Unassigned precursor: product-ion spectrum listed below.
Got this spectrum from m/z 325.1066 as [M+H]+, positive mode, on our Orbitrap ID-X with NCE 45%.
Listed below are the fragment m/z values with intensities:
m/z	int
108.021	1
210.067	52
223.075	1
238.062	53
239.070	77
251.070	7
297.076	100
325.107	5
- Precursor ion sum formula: C19H17O5+
- What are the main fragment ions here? 297.076 C17H13O5+, 239.070 C15H11O3+, 238.062 C15H10O3+
- Looking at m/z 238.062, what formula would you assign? C15H10O3+
- What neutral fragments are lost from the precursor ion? C2H4 (ethylene) to 297.076
- Neutral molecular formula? C19H16O5
- Identity: Efloxate
- Molecular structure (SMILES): c1cccc(-c2cc(=O)c3ccc(OCC(=O)OCC)cc3o2)c1
